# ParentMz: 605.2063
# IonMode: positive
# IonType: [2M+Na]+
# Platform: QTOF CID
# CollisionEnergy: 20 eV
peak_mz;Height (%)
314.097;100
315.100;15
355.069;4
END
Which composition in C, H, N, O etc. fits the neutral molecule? C13H16F3NO3
